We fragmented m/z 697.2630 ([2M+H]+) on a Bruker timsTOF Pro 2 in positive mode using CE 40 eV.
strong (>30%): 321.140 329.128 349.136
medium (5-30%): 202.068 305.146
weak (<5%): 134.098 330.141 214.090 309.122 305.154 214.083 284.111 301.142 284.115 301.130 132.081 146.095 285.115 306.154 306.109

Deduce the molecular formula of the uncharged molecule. C18H18F2N2O3. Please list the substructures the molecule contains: amide, lactam, benzene ring, furan. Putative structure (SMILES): c1(C(=O)N2CCCNC(=O)C2Cc2ccccc2)ccc(C(F)F)o1.
